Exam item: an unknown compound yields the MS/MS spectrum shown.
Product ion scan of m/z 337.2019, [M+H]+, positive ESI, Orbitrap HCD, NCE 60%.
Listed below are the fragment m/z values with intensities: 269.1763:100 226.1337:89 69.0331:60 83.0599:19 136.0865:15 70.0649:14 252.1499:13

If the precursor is [M+H]+, then M = 337.2019 - 1.0073 = 336.1946 Da.
5 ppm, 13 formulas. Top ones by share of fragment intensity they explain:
C10H22F2N10O 0.0 ppm, 100%
C12H28N6O3S +0.8 ppm, 95%
C20H24N4O -1.2 ppm, 100%
Rather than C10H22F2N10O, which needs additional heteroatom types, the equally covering C20H24N4O is selected (-1.2 ppm, RDBE 11).
Observed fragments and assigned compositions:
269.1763 C16H21N4+, loss of C4H4O
252.1499 C16H18N3+, loss of C4H7NO
226.1337 C14H16N3+, loss of C6H9NO
136.0865 C7H10N3+, loss of C13H15NO
83.0599 C4H7N2+, loss of C16H18N2O
70.0649 C4H8N+, loss of C16H17N3O
69.0331 C4H5O+, loss of C16H20N4
Formula C20H24N4O - structure C1CN(C(=O)C2CC2)CCN1c1ccc(-c2ccc(C)cc2C)nn1.
